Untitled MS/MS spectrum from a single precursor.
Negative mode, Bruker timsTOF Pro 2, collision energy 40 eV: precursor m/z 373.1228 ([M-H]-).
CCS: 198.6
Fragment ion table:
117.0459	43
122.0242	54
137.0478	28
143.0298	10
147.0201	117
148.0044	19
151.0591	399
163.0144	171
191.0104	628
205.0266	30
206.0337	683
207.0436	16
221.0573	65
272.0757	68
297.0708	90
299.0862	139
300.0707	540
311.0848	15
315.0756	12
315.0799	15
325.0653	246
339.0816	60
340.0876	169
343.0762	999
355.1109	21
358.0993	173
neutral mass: 374.1300
precursor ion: C19H21N2O4S-
fragments: 343.0762 C17H15N2O4S-, 300.0707 C16H14NO3S-, 206.0337 C9H6N2O4-
formula: C19H22N2O4S
rdbe: 10
groups: amide, methoxy, benzene ring, thiophene
name: N-(2-carbamoyl-4,5-dimethoxyphenyl)-4H,5H,6H,7H,8H-cyclohepta[b]thiophene-2-carboxamide
smiles: COc1cc(NC(=O)c2cc3c(s2)CCCCC3)c(C(N)=O)cc1OC
